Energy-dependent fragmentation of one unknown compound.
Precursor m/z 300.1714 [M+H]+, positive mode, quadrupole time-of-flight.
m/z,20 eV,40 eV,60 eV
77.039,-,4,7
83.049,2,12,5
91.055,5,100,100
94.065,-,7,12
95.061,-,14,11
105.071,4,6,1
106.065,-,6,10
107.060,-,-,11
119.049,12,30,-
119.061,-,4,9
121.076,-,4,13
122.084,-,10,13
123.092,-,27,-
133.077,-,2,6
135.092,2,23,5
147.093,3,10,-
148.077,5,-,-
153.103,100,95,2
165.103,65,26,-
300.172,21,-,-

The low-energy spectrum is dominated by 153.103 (C8H13N2O+), the high-energy spectrum by 91.055 (C7H7+).
fragments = 165.103 C9H13N2O+, 153.103 C8H13N2O+, 135.092 C8H11N2+, 123.092 C7H11N2+, 122.084 C7H10N2+, 121.076 C7H9N2+, 119.049 C8H7O+, 107.060 C6H7N2+
formula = C17H21N3O2
smiles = Cn1nccc1C1OCCC1CNC(=O)C1C=CC=CC=C1
